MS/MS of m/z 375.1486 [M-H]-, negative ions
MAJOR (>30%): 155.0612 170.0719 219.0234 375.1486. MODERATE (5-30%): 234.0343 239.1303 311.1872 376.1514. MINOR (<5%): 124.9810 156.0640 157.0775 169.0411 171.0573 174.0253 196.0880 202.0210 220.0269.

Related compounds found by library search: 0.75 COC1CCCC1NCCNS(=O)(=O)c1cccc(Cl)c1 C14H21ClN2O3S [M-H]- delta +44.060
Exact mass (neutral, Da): 376.1569
So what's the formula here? C18H24N4O3S
Which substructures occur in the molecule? tertiary amine, sulfonamide, benzene ring, morpholine, pyrimidine
Give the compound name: N-[2-(3,3-dimethylmorpholin-4-yl)ethyl]-2-phenylpyrimidine-5-sulfonamide
Putative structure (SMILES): C1OCCN(CCNS(=O)(=O)c2cnc(-c3ccccc3)nc2)C1(C)C
Instrument: Bruker timsTOF Pro 2
Which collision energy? 40 eV
Collision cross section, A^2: 195.6
